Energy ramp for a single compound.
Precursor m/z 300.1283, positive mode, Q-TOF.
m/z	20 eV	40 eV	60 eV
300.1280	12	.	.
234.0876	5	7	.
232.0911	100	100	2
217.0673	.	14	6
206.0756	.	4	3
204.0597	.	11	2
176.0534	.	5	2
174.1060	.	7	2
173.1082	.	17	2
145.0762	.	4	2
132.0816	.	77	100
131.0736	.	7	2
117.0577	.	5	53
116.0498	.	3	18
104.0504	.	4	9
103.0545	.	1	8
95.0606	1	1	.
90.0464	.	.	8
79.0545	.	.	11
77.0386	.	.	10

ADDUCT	[M+H]+
FORMULA	C15H17N5S
SMILES	CCc1ccc(-c2nnc(SCCn3ccnc3)[nH]2)cc1
